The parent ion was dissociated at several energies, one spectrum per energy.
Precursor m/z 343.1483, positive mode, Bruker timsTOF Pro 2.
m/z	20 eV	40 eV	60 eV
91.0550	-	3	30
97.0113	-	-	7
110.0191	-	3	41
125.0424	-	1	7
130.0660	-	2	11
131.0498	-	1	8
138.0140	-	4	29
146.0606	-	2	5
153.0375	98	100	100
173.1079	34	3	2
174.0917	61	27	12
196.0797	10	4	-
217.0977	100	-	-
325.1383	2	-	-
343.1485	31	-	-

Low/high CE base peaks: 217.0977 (C12H13N2O2+) / 153.0375 (C8H9OS+).
PRECURSOR_TYPE: [M+H]+
Assigned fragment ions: 217.0977 C12H13N2O2+; 196.0797 C10H14NOS+; 174.0917 C11H12NO+; 173.1079 C11H13N2+; 153.0375 C8H9OS+; 138.0140 C7H6OS+; 130.0660 C9H8N+; 110.0191 C6H6S+
Deduce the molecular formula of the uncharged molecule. C19H22N2O2S
In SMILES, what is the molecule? CCc1sc(C(=O)NCCN2CCc3ccccc3C2=O)cc1C
